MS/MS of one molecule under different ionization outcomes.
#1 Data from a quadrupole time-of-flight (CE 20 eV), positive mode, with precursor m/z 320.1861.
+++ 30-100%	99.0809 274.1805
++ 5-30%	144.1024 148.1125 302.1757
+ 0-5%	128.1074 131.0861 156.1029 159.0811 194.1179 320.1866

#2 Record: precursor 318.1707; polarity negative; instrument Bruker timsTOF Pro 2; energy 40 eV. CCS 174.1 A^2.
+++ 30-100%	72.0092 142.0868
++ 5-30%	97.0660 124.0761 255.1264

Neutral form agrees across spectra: 319.1788 from 320.1861 as [M+H]+; 319.1780 from 318.1707 as [M-H]-.
1. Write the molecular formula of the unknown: C18H25NO4
2. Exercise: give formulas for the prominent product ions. from the [M+H]+ precursor, 302.1757 C18H24NO3+; 274.1805 C17H24NO2+; 148.1125 C10H14N+; 144.1024 C7H14NO2+; 99.0809 C6H11O+
3. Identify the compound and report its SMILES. CCC(CNC(=O)C1OC(C)CC1C)(C(=O)O)c1ccccc1
